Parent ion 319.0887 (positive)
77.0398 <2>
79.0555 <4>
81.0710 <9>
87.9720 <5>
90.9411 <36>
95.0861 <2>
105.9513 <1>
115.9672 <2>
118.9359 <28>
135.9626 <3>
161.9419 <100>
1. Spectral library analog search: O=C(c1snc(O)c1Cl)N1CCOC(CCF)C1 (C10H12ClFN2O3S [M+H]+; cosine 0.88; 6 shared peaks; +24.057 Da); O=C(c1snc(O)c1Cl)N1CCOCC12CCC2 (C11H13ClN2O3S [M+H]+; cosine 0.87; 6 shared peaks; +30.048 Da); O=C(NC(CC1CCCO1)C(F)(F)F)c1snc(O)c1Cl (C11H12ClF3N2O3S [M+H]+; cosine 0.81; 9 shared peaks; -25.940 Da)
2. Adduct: [M+H]+
3. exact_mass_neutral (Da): 318.0805
4. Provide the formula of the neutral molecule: C13H19ClN2O3S
5. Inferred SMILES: CC(C)(C)C1OCCC1CNC(=O)c1snc(O)c1Cl
6. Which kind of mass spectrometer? Bruker timsTOF Pro 2
7. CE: 60 eV
8. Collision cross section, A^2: 169.8
